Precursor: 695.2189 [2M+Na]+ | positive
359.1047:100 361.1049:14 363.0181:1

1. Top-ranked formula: C16H20N2O4S
2. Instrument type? Bruker timsTOF Pro 2
3. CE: 20 eV
4. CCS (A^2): 250.7
